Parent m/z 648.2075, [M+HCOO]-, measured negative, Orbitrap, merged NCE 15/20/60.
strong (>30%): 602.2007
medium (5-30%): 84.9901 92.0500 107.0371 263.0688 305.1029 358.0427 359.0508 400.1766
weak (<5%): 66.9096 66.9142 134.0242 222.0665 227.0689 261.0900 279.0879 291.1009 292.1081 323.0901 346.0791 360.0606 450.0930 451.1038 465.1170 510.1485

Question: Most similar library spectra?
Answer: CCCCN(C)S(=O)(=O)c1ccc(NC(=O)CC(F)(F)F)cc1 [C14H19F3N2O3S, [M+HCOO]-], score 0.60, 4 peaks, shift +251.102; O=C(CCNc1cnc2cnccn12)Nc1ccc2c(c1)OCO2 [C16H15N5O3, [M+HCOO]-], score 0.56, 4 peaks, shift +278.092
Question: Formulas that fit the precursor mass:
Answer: C32H28F3N5O4 (-0.1 ppm), C24H36Cl2FN9O2S (+3.2 ppm), C19H38F4N5O8PS (-3.6 ppm); 326 CHNOPSFCl formulas within 5 ppm
Question: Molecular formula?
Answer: C32H28F3N5O4
Question: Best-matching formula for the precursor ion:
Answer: C33H29F3N5O6-
Question: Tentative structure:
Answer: CCOc1ccc(-n2c(C(C)N(Cc3cccnc3)C(=O)Cc3ccc(OC(F)(F)F)cc3)nc3ncccc3c2=O)cc1
